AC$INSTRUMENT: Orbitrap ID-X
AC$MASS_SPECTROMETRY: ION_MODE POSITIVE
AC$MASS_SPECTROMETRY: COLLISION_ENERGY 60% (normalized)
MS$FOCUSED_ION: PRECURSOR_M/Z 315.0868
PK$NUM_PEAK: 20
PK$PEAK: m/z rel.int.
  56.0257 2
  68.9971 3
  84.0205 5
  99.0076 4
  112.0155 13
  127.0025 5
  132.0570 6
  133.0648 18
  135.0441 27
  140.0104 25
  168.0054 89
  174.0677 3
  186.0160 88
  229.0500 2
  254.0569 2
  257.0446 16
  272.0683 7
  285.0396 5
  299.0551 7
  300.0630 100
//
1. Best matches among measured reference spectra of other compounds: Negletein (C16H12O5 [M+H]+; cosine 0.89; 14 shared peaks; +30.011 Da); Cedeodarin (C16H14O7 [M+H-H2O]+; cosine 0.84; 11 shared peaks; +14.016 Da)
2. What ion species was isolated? [M+H]+
3. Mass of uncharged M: 314.0790
4. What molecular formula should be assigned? C17H14O6
5. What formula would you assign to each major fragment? 300.0630 C16H12O6+, 257.0446 C14H9O5+, 135.0441 C8H7O2+
6. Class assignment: Phenylpropanoids and polyketides / Flavonoids
7. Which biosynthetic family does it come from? Shikimates and Phenylpropanoids > Flavonoids > Flavones
8. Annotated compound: Pectolinarigenin
9. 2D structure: o1c(-c2ccc(OC)cc2)cc(=O)c2c(O)c(OC)c(O)cc12
